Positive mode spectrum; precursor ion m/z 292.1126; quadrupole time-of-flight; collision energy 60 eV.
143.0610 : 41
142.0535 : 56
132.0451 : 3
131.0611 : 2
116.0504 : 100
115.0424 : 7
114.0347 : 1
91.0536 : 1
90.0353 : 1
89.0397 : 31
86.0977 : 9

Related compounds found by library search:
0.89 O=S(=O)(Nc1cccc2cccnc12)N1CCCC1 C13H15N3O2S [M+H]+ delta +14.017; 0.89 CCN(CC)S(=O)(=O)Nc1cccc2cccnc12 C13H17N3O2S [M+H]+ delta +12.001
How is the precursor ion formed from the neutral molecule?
[M+H]+
Elemental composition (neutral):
C14H17N3O2S
Precursor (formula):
C14H18N3O2S+
Q: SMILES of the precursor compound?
O=S(=O)(Nc1cnc2ccccc2c1)N1CCCCC1
